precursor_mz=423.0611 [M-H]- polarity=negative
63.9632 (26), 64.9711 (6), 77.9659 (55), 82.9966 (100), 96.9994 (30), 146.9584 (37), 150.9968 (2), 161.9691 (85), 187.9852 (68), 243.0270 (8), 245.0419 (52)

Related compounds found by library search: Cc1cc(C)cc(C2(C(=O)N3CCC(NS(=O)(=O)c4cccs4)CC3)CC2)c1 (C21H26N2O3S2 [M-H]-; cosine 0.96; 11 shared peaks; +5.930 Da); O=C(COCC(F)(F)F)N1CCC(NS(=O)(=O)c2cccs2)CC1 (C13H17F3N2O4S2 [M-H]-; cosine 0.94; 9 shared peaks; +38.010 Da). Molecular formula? C19H21ClN2O3S2. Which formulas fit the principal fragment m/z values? 245.0419 C9H13N2O2S2-; 243.0270 C9H11N2O2S2-; 187.9852 C6H6NO2S2-; 161.9691 C4H4NO2S2-; 146.9584 C4H3O2S2-; 82.9966 C4H3S-; 77.9659 NO2S-; 63.9632 O2S-. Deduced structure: O=C(N1CCC(NS(=O)(=O)c2cccs2)CC1)C1(c2ccc(Cl)cc2)CC1. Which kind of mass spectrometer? Bruker timsTOF Pro 2. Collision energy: 60 eV. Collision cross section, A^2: 203.2.
